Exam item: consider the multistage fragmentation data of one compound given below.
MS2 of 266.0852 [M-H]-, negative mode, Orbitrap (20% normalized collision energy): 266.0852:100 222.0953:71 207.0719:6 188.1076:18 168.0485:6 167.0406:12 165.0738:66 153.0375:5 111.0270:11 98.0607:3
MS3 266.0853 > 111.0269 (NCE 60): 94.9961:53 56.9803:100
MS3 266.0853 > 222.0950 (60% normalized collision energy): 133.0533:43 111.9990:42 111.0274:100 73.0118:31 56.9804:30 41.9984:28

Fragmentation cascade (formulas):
C13H16NO3S- -(C7H9NO3)-> C6H7S-
C13H16NO3S- -(CO2)-> C12H16NOS-
{"formula": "C13H17NO3S", "smiles": "Cc1cc(C(=O)N(CC(=O)O)CC2CC2)c(C)s1"}
